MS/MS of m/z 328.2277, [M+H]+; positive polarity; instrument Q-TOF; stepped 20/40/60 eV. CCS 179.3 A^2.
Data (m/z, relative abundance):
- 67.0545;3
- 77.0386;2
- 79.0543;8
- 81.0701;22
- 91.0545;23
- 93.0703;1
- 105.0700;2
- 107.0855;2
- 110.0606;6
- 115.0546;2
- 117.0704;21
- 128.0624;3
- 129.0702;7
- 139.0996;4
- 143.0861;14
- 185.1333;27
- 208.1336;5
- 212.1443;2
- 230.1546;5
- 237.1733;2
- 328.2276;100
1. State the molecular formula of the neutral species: C21H29NO2
2. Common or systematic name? 2-benzyl-N-(4-hydroxycyclohexyl)bicyclo[2.2.1]heptane-2-carboxamide
3. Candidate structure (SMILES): O=C(NC1CCC(O)CC1)C1(Cc2ccccc2)CC2CCC1C2
